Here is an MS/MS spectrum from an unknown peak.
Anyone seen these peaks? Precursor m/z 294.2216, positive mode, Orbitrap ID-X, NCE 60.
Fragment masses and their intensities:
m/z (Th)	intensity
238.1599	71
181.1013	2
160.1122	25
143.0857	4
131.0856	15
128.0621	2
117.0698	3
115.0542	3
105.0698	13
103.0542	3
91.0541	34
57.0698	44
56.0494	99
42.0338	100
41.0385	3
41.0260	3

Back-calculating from [M+H]+, 294.2216 - 1.0073 yields a neutral mass of 293.2143 Da.
Neutral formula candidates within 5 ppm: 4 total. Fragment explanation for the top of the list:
C21H27N -0.1 ppm, 100%
C11H25F2N7 +1.3 ppm, 59%
C18H28FNO -4.0 ppm, 97%
Candidate C21H27N preferred (-0.1 ppm, RDBE 9); candidates such as C18H28FNO achieve the same coverage only with more heteroatom kinds.
Observed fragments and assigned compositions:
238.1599 C17H20N+, loss of butene (C4H8)
91.0541 C7H7+, loss of C14H21N
57.0698 C4H9+, loss of C17H19N; butyl cation
56.0494 C3H6N+, loss of C18H22
42.0338 C2H4N+, loss of C19H24
We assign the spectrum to Budipine, formula C21H27N, SMILES CC(C)(C)N1CCC(c2ccccc2)(c2ccccc2)CC1.
Superclass/class: Diphenylmethanes
